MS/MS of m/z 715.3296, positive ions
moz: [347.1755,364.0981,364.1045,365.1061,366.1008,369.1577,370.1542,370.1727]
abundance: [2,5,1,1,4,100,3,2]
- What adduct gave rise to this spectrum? [2M+Na]+
- Provide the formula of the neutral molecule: C19H23FN2O3
- Instrument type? Bruker timsTOF Pro 2
- Energy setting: 20 eV
- CCS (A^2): 261.4
